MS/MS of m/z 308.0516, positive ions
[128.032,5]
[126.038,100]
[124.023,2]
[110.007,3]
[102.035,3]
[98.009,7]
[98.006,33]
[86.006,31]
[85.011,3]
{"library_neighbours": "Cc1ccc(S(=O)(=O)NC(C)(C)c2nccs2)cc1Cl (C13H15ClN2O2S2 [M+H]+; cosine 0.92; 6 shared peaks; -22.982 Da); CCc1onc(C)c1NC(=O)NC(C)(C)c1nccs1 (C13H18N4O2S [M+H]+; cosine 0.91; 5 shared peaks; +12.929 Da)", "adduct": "[M+H]+", "neutral_mass": "307.0449", "formula": "C13H13N3O2S2", "fragments": "126.038 C6H8NS+, 102.035 C7H4N+, 86.006 C3H4NS+", "groups": "nitrile, sulfonamide, benzene ring, thiazole", "smiles": "CC(C)(NS(=O)(=O)c1ccccc1C#N)c1nccs1", "instrument": "Bruker timsTOF Pro 2", "collision_energy": "60 eV", "ccs": "158.8"}
